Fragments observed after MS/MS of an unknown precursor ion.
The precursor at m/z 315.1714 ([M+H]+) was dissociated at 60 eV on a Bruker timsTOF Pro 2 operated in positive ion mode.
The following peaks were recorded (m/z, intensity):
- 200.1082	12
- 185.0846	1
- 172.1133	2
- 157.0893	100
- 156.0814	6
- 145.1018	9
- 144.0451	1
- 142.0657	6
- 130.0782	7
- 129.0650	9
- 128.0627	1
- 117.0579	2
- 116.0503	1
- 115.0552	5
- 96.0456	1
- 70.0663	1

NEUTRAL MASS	314.1630
PRECURSOR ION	C18H23N2O3+
FRAGMENTS	200.1082 C13H14NO+, 157.0893 C11H11N+, 156.0814 C11H10N+
FORMULA	C18H22N2O3
RDBE	9
GROUPS	carboxylic acid; amide; benzene ring; indole; pyrrolidine
SMILES	C1(C(=O)O)CCN(C(=O)c2cc3ccc(C(C)(C)C)cc3[nH]2)C1
